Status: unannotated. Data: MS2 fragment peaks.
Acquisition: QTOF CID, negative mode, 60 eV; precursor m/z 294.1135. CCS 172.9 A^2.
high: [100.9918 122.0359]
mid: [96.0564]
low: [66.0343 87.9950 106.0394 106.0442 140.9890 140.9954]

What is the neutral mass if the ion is [M-H]-? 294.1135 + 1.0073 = 295.1208 Da.
With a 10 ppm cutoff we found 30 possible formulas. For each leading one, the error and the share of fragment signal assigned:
C11H17N7OS -2.6 ppm, 99%
C13H18ClN5O +2.7 ppm, 99%
C12H18N5O2P +3.3 ppm, 100%
C9H22N5O2PS -8.2 ppm, 100%
Equal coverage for C13H18ClN5O and C12H18N5O2P in the MS/MS; the formula we report is C13H18ClN5O (+2.7 ppm, RDBE 7).
Fragment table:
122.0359 C5H4N3O-, loss of C8H13ClN2
106.0394 C5H4N3-, loss of C8H13ClN2O
100.9918 C3H2ClN2-, loss of C10H15N3O
96.0564 C4H6N3-, loss of C9H11ClN2O
Fragment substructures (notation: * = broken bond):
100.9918 *n1cc(Cl)cn1
96.0564 *Nc1cc(C)nn1*
Spectrum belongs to N-(1-tert-butyl-3-methyl-1H-pyrazol-5-yl)-2-(4-chloro-1H-pyrazol-1-yl)acetamide (C13H18ClN5O); structure given as Cc1cc(NC(=O)Cn2cc(Cl)cn2)n(C(C)(C)C)n1.
